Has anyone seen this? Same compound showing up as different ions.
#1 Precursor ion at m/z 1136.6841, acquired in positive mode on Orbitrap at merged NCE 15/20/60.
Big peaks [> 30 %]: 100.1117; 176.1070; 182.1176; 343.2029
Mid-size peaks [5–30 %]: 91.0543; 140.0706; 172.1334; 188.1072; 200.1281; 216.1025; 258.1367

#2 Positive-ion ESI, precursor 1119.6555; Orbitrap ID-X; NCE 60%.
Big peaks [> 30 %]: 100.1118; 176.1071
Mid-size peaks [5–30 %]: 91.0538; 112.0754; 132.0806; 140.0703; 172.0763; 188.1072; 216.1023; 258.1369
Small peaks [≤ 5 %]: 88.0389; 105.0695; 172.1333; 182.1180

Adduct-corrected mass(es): 1118.6503 from 1136.6841 as [M+NH4]+, 1118.6482 from 1119.6555 as [M+H]+.
{"formula": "C60H90N6O14", "fragments": "from the [M+H]+ precursor, 176.1071 C11H14NO+, 132.0806 C9H10N+, 91.0538 C7H7+", "smiles": "CC(C)CC1C(=O)OC(Cc2ccc(N3CCOCC3)cc2)C(=O)N(C)C(CC(C)C)C(=O)OC(C)C(=O)N(C)C(CC(C)C)C(=O)OC(Cc2ccc(N3CCOCC3)cc2)C(=O)N(C)C(CC(C)C)C(=O)OC(C)C(=O)N1C", "name": "Emodepside"}
